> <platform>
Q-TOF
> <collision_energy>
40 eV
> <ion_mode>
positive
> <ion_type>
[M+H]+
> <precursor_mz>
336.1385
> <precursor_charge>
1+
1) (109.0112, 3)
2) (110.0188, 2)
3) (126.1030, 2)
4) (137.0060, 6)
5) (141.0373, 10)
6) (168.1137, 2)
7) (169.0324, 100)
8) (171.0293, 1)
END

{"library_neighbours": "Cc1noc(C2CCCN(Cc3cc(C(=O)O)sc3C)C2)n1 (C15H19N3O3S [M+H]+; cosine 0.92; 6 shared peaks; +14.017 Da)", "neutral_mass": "335.1304", "formula": "C16H21N3O3S", "rdbe": "8", "name": "methyl 5-methyl-4-{[4-(5-methyl-1,2,4-oxadiazol-3-yl)piperidin-1-yl]methyl}thiophene-2-carboxylate", "smiles": "o1nc(C2CCN(Cc3cc(C(=O)OC)sc3C)CC2)nc1C"}
